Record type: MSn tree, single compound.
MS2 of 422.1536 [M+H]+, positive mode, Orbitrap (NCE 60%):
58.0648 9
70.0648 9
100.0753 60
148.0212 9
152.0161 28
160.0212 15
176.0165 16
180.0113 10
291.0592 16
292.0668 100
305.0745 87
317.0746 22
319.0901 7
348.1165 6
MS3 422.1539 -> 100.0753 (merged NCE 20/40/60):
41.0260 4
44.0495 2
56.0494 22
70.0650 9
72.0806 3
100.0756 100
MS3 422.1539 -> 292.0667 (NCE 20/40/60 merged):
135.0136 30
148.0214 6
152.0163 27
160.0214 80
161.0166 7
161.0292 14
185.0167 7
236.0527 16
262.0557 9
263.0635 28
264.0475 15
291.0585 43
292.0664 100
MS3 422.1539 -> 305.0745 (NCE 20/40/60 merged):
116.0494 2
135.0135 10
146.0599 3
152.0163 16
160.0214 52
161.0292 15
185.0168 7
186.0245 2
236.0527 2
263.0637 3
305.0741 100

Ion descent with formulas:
C23H24N3O3S+ -(C18H14N2O2S)-> C5H10NO+
C23H24N3O3S+ -(C6H12NO2)-> C17H12N2OS+
C23H24N3O3S+ -(C5H11NO2)-> C18H13N2OS+
What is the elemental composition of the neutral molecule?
C23H23N3O3S
What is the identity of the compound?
Foliglurax
Which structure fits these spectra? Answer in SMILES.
ON=c1cc(-c2cc3sccc3cn2)oc2ccc(CCCN3CCOCC3)cc12
